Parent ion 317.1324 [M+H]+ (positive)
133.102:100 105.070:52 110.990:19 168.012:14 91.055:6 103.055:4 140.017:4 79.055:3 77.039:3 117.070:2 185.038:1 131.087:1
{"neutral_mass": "316.1245", "formula": "C17H20N2O2S", "smiles": "CCc1ccc(C(C)NC(=O)CNC(=O)c2cccs2)cc1", "instrument": "Bruker timsTOF Pro 2", "collision_energy": "20/40/60 eV combined", "ccs": "184.0"}
